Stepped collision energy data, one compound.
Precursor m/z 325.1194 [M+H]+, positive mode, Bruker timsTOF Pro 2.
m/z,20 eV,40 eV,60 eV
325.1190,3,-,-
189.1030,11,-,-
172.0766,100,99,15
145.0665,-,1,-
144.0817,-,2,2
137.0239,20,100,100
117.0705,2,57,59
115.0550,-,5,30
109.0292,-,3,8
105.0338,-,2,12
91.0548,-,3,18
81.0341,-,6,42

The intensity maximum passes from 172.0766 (C11H10NO+) at low energy to 137.0239 (C7H5O3+) at high energy.
{"fragments": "189.1030 C11H13N2O+, 172.0766 C11H10NO+, 137.0239 C7H5O3+, 105.0338 C7H5O+, 81.0341 C5H5O+", "formula": "C18H16N2O4", "smiles": "CC(NC(=O)c1ccc(O)cc1O)c1ncc(-c2ccccc2)o1", "name": "2,4-dihydroxy-N-[1-(5-phenyl-1,3-oxazol-2-yl)ethyl]benzamide"}
